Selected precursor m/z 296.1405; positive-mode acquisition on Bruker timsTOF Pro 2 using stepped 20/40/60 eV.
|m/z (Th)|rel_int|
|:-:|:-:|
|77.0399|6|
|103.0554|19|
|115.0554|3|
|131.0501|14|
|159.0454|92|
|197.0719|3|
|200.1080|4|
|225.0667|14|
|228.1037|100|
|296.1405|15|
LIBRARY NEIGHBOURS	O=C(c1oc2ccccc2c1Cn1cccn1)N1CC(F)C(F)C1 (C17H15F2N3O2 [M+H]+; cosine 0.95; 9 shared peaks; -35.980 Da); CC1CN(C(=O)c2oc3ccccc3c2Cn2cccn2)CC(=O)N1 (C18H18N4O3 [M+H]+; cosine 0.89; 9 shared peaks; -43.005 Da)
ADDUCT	[M+H]+
FORMULA	C17H17N3O2
DIAGNOSTIC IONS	77.0399 = phenyl
SMILES	o1c(C(=O)N2CCCC2)c(Cn2cccn2)c2ccccc12
